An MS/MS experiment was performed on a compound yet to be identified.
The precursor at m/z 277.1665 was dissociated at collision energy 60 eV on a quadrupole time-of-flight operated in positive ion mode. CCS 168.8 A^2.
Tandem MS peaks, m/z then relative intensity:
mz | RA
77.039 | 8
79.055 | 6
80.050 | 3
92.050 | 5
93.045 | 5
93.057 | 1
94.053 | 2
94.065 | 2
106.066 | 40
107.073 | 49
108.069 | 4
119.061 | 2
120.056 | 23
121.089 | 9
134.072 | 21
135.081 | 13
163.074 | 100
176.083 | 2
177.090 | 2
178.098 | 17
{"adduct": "[M+H]+", "formula": "C14H20N4O2", "smiles": "Cc1cc(C)c2c(OCC(=O)NC(C)C)nn(C)c2n1"}
